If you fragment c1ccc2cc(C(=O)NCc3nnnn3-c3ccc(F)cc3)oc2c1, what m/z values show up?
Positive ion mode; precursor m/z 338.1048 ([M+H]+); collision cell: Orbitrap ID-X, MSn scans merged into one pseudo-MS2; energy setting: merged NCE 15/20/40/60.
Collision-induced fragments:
63.0229 ... 18%; 89.0385 ... 100%; 122.0399 ... 2%; 145.0283 ... 100%; 149.0508 ... 10%; 174.0549 ... 13%; 338.1048 ... 8%
